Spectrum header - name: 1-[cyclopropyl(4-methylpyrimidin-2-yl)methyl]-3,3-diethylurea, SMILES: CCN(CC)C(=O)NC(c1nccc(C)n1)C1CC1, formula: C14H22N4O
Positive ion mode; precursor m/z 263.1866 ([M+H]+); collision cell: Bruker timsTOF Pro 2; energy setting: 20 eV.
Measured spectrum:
72.0451 = 2
74.0968 = 11
100.0762 = 10
145.0753 = 3
147.0923 = 100
190.0980 = 46
263.1881 = 10
Ion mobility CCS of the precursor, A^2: 161.5
